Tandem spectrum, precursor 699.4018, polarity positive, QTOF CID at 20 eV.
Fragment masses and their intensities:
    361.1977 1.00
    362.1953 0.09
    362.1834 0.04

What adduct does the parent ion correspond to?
[2M+Na]+
Monoisotopic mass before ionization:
338.2066
Provide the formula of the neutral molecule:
C15H26N6O3
